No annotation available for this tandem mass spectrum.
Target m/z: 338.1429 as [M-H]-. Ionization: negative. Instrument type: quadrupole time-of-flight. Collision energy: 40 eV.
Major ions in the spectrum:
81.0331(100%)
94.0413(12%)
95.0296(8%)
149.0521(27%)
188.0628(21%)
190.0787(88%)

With [M-H]- as the ion type, we get M = 338.1429 + 1.0073 = 339.1502.
Taking C18H18FN5O from the 42 candidates at 10 ppm (+1.9 ppm error, RDBE 12).
Main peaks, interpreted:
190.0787 C10H9FN3-, loss of C8H8N2O
188.0628 C10H7FN3-, loss of C8H10N2O
95.0296 C6H4F-, loss of C12H13N5O
94.0413 C4H4N3-, loss of C14H13FN2O
Our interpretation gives 3-{1-[(4-fluorophenyl)methyl]-1H-pyrazol-5-yl}-1-[2-(pyridin-2-yl)ethyl]urea (C18H18FN5O): O=C(NCCc1ccccn1)Nc1ccnn1Cc1ccc(F)cc1
